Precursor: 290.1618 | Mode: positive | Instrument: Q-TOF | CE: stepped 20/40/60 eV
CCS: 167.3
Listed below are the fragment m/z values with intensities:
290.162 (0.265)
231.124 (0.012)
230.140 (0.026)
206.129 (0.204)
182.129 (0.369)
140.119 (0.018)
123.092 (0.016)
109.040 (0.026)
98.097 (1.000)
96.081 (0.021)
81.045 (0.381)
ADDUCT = [M+H]+
FORMULA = C14H19N5O2
SMILES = Cc1nc(C2CCCCCN2C(=O)Cc2ccn[nH]2)no1
NAME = 1-[2-(5-methyl-1,2,4-oxadiazol-3-yl)azepan-1-yl]-2-(1H-pyrazol-5-yl)ethan-1-one
